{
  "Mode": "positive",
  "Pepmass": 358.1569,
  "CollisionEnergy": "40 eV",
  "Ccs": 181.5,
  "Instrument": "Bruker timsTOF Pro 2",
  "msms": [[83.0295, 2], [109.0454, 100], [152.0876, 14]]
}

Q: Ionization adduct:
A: [M+H]+
Q: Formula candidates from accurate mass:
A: C10H22F2N7O3P (+1.8 ppm), C19H20FN3O3 (+2.1 ppm), C11H24FN5O5S (+3.9 ppm), C22H19N3O2 (+5.3 ppm), C14H29ClNO5P (+6.8 ppm); 68 CHNOPSFCl formulas within 10 ppm
Q: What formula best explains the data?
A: C19H20FN3O3
Q: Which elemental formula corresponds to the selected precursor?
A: C19H21FN3O3+
Q: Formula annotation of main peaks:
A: 152.0876 C9H11FN+, 109.0454 C7H6F+
Q: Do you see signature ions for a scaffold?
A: 109.0454 = fluorobenzyl
Q: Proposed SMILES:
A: COc1ccc(OCc2noc(CN(C)Cc3ccc(F)cc3)n2)cc1
